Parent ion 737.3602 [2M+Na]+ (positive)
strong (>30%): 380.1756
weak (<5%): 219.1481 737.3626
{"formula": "C20H24FN3O2", "rdbe": "10", "smiles": "O=C(c1cc2cc(F)ccc2[nH]1)N1CCC(C(=O)N2CCCCC2)CC1", "instrument": "Bruker timsTOF Pro 2", "collision_energy": "20/40/60 eV combined", "ccs": "266.7"}
